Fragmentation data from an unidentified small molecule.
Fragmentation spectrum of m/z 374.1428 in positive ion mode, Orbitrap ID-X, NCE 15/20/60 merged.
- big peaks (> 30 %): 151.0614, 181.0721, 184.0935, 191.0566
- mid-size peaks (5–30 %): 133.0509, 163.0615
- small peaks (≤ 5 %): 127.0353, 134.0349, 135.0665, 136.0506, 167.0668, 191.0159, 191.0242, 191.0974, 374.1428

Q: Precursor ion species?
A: [M+H]+
Q: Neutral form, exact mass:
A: 373.1350
Q: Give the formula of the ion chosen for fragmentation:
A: C18H18F2N5O2+
Q: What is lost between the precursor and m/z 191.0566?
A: C10H11F2N
Q: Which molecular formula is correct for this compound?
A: C18H17F2N5O2
Q: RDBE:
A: 12
Q: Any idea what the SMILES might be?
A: Cn1ncc2c(=O)n(CC(=O)N3CCC(c4c(F)cccc4F)C3)cnc21
